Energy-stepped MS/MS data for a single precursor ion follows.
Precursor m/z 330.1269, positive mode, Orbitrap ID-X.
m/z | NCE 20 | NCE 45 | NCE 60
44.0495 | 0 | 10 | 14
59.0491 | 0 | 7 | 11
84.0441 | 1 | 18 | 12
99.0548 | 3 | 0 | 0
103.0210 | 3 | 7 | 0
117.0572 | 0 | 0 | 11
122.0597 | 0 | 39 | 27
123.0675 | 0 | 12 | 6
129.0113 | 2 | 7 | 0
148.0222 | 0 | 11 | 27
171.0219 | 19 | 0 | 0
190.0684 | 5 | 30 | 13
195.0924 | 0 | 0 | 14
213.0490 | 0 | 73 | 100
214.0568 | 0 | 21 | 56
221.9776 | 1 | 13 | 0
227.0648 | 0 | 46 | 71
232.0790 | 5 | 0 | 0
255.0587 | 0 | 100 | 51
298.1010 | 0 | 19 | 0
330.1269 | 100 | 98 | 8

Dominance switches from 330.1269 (C17H20N3O2S+) to 213.0490 (C12H9N2S+) across the collision energy range.
Question: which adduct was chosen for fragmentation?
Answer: [M+H]+
Question: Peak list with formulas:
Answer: 298.1010 C16H16N3OS+, 255.0587 C14H11N2OS+, 227.0648 C13H11N2S+, 214.0568 C12H10N2S+, 213.0490 C12H9N2S+, 84.0441 C4H6NO+, 59.0491 C3H7O+, 44.0495 C2H6N+
Question: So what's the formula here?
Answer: C17H19N3O2S
Question: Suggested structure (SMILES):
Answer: COCCNC(=O)CCc1csc2nc(-c3ccccc3)cn12
